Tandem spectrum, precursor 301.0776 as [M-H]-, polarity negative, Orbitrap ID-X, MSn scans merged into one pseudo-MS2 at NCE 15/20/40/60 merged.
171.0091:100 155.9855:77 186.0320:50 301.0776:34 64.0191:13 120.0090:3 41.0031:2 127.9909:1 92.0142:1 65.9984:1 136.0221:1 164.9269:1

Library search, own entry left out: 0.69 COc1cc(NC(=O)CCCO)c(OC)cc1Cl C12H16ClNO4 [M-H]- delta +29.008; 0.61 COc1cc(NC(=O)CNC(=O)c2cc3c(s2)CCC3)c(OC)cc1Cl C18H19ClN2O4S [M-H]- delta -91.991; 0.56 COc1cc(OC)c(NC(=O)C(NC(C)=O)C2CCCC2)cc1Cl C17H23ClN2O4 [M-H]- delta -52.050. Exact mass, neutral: 302.0856. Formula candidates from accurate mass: C9H17F3N4S2 (+0.7 ppm), C13H19ClN2O2S (-2.3 ppm), C14H20ClO3P (+3.4 ppm); 27 CHNOPSFCl formulas within 5 ppm. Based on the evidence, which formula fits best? C13H19ClN2O2S. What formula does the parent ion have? C13H18ClN2O2S-. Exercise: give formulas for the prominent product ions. 186.0320 C8H9ClNO2-; 171.0091 C7H6ClNO2-. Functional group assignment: methoxy, aniline nitrogen, benzene ring, aryl chloride. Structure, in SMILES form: COc1cc(NC(=S)NCC(C)C)c(OC)cc1Cl.
